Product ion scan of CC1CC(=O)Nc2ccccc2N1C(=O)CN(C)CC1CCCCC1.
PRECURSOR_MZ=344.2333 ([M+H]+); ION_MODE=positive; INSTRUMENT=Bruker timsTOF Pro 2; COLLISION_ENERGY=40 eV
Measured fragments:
- high, 30-100%: 140.1441 [C9H18N+]
- mid, 5-30%: 97.1020 [C7H13+] 135.0927 [C8H11N2+] 177.1031 [C10H13N2O+]
- low, 0-5%: 159.0922 [C10H11N2+] 344.2344 [C20H30N3O2+]
Ion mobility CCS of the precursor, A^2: 189.4
